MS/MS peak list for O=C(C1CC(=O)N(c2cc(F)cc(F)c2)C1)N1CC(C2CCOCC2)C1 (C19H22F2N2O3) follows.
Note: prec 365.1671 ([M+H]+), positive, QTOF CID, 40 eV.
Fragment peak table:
# S 30-100%
142.047
# M 5-30%
196.057, 107.086, 224.128
# W 0-5%
196.134, 79.055, 91.055, 112.040, 95.086, 81.070, 148.113, 142.122, 100.040, 114.028, 84.045
